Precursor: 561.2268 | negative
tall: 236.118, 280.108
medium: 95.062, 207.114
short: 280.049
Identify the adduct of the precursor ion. [2M-H]-
Calc. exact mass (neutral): 281.1164
Molecular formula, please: C16H15N3O2
Interpreted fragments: 280.108 C16H14N3O2-; 236.118 C15H14N3-; 95.062 C5H7N2-
Predicted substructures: carboxylic acid; benzene ring; pyridine; pyrazole
Structure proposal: C(c1cc(C(=O)O)c2ccccc2n1)n1nc(C)cc1C
Assigned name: 2-[(3,5-dimethyl-1H-pyrazol-1-yl)methyl]quinoline-4-carboxylic acid
MS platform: Bruker timsTOF Pro 2
Collision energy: stepped 20/40/60 eV
Collision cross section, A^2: 231.6
